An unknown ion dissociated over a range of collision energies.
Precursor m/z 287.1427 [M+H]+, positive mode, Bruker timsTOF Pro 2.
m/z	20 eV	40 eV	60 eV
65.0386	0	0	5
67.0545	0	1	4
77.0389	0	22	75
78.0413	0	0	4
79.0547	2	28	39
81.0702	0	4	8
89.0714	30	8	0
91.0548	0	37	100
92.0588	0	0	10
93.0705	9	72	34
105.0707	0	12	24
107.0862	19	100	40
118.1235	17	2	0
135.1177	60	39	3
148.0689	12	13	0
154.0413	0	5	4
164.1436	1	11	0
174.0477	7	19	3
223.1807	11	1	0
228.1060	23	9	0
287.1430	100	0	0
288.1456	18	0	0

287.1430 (C13H23N2O3S+) rules the low-energy spectrum, and 91.0548 (C7H7+) rules the high-energy one.
Fragments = 228.1060 C11H18NO2S+; 223.1807 C13H23N2O+; 174.0477 C6H10N2O2S+; 164.1436 C11H18N+; 148.0689 C5H12N2OS+; 135.1177 C10H15+; 107.0862 C8H11+; 105.0707 C8H9+
Formula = C13H22N2O3S
Smiles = CNC(=O)CN1C2CC3CCC2(CS1(=O)=O)C3(C)C
